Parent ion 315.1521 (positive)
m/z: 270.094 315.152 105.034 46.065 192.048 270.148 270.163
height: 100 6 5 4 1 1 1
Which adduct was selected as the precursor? [M+H]+
Possible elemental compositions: C17H24ClFO2 (-0.2 ppm), C18H22N2OS (-1.5 ppm), C13H25F2O4P (-3.3 ppm), C19H23O2P (+4.0 ppm), C10H21ClF2N6O (+4.7 ppm); 18 CHNOPSFCl formulas within 5 ppm
Formula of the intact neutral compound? C18H22N2OS
Top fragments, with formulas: 270.094 C16H16NOS+; 105.034 C7H5O+; 46.065 C2H8N+
Any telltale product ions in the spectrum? 105.034 = benzoyl
How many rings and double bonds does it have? 9
Structure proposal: CN(C)Cc1sc2c(c1NC(=O)c1ccccc1)CCCC2
MS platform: Orbitrap ID-X
Collision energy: NCE 15
